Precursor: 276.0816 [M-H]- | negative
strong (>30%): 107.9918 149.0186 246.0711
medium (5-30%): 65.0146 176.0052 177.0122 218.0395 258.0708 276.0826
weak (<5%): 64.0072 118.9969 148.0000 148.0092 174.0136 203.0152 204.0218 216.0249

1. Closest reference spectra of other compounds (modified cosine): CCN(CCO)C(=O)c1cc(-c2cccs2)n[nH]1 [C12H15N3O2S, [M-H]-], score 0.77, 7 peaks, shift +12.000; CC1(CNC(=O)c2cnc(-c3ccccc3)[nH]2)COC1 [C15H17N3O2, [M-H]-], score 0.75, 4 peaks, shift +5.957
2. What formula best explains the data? C13H15N3O2S
3. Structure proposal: c1(-c2cccs2)cc(C(=O)N2CCCC2CO)[nH]n1
4. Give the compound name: {1-[3-(thiophen-2-yl)-1H-pyrazole-5-carbonyl]pyrrolidin-2-yl}methanol
5. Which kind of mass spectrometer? Bruker timsTOF Pro 2
6. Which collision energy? 40 eV
7. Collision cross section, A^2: 166.6
